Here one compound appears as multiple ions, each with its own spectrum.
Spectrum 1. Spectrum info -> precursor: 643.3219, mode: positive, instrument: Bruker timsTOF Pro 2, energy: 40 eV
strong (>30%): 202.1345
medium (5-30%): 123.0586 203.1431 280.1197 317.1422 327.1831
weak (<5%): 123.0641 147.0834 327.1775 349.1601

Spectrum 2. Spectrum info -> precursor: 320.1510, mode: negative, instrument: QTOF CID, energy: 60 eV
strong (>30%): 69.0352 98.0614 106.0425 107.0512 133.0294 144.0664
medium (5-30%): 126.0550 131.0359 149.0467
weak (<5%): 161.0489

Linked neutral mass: 321.1573 from 643.3219 as [2M+H]+; 321.1583 from 320.1510 as [M-H]-
Q: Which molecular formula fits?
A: C17H23NO5
Q: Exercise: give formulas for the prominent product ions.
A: from the [2M+H]+ precursor, 280.1197 C14H18NO5+
Q: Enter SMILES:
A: c1ccc(CC(=O)N2CCC(O)(C(=O)O)CC2)c(OC(C)C)c1
